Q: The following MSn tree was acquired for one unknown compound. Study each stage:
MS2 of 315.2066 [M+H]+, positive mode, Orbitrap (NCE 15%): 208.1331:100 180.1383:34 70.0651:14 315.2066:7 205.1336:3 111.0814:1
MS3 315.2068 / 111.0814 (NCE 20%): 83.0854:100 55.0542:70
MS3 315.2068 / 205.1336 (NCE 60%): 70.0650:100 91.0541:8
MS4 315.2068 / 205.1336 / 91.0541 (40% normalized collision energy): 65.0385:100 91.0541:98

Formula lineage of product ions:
C19H27N2O2+, minus C12H16N2O gives C7H11O+
C19H27N2O2+, minus C7H10O gives C12H17N2O+, minus C5H10N2O gives C7H7+
formula	C19H26N2O2
smiles	O=C(NCc1ccccc1)C1CCCN1C(=O)C1CCCCC1
